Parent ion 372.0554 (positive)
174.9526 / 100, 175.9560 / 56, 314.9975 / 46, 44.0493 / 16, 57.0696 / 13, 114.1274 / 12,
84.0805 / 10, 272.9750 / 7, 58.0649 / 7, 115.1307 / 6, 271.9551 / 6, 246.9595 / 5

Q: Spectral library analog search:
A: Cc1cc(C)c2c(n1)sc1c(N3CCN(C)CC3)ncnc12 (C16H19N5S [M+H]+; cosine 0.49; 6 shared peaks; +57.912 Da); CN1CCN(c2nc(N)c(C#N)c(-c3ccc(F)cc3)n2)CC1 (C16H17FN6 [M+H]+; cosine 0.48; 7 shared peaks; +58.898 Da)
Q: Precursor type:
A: [M+H]+
Q: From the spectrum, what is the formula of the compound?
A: C15H16Cl3N5
Q: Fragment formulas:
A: 314.9975 C12H10Cl3N4+, 84.0805 C5H10N+, 58.0649 C3H8N+, 57.0696 C4H9+, 44.0493 C2H6N+
Q: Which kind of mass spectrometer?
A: Orbitrap ID-X
Q: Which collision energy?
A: NCE 60
